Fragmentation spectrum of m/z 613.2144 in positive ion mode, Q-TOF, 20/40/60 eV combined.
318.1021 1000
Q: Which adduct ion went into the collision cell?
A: [2M+Na]+
Q: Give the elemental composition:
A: C17H14FN3O
